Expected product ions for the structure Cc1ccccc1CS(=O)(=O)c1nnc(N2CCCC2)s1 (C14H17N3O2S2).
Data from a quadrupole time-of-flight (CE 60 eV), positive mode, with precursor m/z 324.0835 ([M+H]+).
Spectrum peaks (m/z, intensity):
- 105.070 | 100 "C8H9+"
- 77.039 | 23 "C6H5+"
- 103.055 | 20 "C8H7+"
- 79.055 | 19 "C6H7+"
- 102.038 | 8
- 114.038 | 3
- 97.076 | 3
- 71.991 | 2
Ion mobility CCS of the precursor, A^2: 169.9
